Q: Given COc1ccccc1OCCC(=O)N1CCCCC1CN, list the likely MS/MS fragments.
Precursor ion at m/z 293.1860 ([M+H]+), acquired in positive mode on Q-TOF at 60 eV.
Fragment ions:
strong (>30%): 98.097 [C6H12N+] 121.029 [C7H5O2+] 122.037 [C7H6O2+]
medium (5-30%): 77.039 [C6H5+] 79.055 [C6H7+] 81.070 [C6H9+] 82.065 [C5H8N+] 84.081 [C5H10N+] 96.081 [C6H10N+] 110.097 [C7H12N+] 152.108 [C9H14NO+]
weak (<5%): 109.065 [C7H9O+]
